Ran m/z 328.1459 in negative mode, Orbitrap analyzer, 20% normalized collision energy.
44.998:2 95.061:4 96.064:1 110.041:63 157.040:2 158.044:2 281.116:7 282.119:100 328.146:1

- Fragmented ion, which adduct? [M-H]-
- Provide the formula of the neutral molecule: C18H20FN3O2
- SMILES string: COc1ccccc1N1CCC(NC(=O)Nc2cccc(F)c2)C1
